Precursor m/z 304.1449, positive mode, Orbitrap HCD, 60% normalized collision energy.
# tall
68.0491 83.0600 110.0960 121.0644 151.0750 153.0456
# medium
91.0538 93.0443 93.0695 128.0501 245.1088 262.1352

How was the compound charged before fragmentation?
[M+H]+
Composition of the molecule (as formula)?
C16H18FN3O2
SMILES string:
c1(F)ccc2nc(N3C(C)CC4CN(C(C)=O)CC43)oc2c1
Can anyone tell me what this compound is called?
1-[1-(6-fluoro-1,3-benzoxazol-2-yl)-2-methyl-octahydropyrrolo[2,3-c]pyrrol-5-yl]ethan-1-one
